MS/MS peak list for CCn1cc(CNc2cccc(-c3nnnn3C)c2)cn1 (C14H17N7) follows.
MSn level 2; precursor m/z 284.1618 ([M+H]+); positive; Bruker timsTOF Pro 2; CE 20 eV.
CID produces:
81.046 8
97.077 16
109.077 75
160.088 54
227.129 38
241.146 98
256.156 100
284.163 55
CCS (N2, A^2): 165.1
